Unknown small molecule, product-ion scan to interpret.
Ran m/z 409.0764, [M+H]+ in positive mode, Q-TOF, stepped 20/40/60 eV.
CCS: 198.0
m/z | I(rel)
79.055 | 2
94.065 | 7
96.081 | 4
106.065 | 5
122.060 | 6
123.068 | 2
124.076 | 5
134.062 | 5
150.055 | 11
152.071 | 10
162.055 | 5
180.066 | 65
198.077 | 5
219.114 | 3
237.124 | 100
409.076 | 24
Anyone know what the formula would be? C18H21BrN2O4. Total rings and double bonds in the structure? 9. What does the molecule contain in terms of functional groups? amide, benzene ring, aryl bromide. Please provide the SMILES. CC(CNC(=O)c1coc(C2CCOCC2)n1)Oc1cccc(Br)c1. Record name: N-[2-(3-bromophenoxy)propyl]-2-(oxan-4-yl)-1,3-oxazole-4-carboxamide.
